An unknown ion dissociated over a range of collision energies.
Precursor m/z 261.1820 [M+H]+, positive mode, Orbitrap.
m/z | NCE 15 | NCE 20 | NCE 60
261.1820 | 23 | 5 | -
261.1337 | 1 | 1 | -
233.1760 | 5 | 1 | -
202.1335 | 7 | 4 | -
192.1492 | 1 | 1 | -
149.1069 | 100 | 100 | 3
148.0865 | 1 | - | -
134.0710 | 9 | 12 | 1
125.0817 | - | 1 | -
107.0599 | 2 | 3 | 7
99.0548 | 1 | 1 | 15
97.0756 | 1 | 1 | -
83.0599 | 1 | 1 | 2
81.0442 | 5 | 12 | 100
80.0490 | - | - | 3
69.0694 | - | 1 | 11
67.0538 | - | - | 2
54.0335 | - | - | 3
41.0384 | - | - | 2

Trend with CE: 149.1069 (C9H13N2+) dominant early, 81.0442 (C4H5N2+) dominant late.
1. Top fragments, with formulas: 149.1069 C9H13N2+; 81.0442 C4H5N2+; 69.0694 C5H9+
2. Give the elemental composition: C13H20N6
3. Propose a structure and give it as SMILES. CNCc1cn(Cc2ccn(C3CCCC3)n2)nn1
